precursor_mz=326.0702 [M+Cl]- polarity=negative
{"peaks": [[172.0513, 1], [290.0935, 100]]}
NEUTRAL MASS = 291.1008
FORMULA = C17H13N3O2
SMILES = O=C(NCc1nc2ccccc2[nH]1)c1coc2ccccc12
INSTRUMENT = Orbitrap ID-X
COLLISION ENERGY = NCE 20
